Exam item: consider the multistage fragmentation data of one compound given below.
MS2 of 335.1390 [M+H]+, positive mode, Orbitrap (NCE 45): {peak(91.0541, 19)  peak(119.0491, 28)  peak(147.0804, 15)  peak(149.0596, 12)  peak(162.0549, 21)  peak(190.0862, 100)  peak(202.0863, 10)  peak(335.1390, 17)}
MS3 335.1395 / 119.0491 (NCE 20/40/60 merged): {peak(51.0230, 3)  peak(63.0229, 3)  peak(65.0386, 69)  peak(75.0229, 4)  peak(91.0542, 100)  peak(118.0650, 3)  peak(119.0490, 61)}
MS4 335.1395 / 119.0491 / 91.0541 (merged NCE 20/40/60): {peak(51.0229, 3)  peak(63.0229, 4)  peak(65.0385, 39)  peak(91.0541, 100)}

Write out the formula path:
C20H19N2O3+, minus C12H12N2O2 gives C8H7O+, minus CO gives C7H7+
1. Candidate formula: C20H18N2O3
2. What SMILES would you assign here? n1cn(CC(=O)c2ccccc2)c(=O)cc1-c1ccc(OCC)cc1
